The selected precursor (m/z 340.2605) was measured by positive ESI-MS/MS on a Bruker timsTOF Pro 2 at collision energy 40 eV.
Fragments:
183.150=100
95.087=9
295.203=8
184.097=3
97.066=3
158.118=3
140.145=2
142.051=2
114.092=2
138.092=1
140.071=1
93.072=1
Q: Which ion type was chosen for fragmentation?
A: [M+H]+
Q: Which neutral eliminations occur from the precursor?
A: C2H7N (dimethylamine or ethylamine) to 295.203
Q: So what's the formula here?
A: C18H33N3O3
Q: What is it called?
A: N-({1-[(dimethylamino)methyl]cyclopentyl}methyl)-1-methyl-2,6-dioxa-9-azaspiro[4.5]decane-9-carboxamide
Q: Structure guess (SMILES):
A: CC1OCCC12CN(C(=O)NCC1(CN(C)C)CCCC1)CCO2
